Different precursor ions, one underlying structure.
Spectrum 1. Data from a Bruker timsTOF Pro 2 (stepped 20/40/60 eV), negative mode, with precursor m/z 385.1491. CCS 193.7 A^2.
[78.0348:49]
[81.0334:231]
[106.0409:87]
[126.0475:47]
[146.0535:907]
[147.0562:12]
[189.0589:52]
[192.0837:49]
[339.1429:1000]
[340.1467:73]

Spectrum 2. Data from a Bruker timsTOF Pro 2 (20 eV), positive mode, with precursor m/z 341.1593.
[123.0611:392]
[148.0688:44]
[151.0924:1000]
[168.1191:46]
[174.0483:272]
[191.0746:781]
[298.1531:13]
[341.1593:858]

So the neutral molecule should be 340.1509 from 385.1491 as [M+HCOO]-; 340.1520 from 341.1593 as [M+H]+.
Elemental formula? C16H19F3N4O. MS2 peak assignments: from the [M+H]+ precursor, 191.0746 C6H9F2N4O+; 174.0483 C6H6F2N3O+; 148.0688 C5H8F2N3+. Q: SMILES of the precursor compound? C(c1ccc(F)cc1C)C(C)NC(=O)Nc1ccn(CC(F)F)n1.
